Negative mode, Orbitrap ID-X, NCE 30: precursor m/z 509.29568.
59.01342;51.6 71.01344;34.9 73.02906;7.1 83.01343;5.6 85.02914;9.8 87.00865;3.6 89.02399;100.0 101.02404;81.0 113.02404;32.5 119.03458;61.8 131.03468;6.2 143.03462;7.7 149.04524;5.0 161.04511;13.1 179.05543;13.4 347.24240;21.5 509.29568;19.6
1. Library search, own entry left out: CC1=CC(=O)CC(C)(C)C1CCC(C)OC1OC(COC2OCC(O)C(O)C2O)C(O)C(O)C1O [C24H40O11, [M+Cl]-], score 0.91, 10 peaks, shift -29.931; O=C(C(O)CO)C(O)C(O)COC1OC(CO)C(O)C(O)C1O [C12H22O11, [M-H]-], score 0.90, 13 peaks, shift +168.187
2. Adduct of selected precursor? [M-H]-
3. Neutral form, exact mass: 510.3040
4. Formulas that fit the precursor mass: C25H47FO7S (+0.6 ppm), C27H44FN2O4P (+1.3 ppm), C24H46O11 (-2.1 ppm), C28H46O6S (+2.8 ppm); 71 CHNOPSFCl formulas within 5 ppm
5. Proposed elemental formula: C24H46O11
6. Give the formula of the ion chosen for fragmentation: C24H45O11-
7. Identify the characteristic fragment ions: 113.02404 = hexuronic-acid or hexose ring fragment, 59.01342 = acetate or sugar cross-ring ion
8. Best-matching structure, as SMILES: CCCCCCCCCCCCOC1OC(CO)C(OC2OC(CO)C(O)C(O)C2O)C(O)C1O
